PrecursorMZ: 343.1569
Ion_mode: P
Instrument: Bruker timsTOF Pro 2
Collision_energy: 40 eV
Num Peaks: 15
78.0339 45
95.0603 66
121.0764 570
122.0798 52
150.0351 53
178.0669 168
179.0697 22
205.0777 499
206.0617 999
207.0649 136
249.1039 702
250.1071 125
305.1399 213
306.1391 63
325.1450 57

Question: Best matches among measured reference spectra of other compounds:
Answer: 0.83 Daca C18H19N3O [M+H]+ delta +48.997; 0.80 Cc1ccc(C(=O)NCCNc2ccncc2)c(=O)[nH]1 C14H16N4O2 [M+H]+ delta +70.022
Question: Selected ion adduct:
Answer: [M+H]+
Question: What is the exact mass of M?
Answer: 342.1492
Question: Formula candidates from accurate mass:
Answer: C18H19FN4O2 (+1.2 ppm), C17H24ClFN2O2 (-4.1 ppm), C13H22N6O3S (+6.5 ppm), C10H20F2N6O5 (+9.6 ppm); 53 CHNOPSFCl formulas within 10 ppm
Question: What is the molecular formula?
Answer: C18H19FN4O2
Question: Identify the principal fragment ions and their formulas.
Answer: 249.1039 C13H14FN2O2+; 206.0617 C11H9FNO2+; 121.0764 C7H9N2+
Question: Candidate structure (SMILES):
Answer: C(CNC(=O)c1cc(N2CCCC2=O)ccc1F)Nc1ccccn1
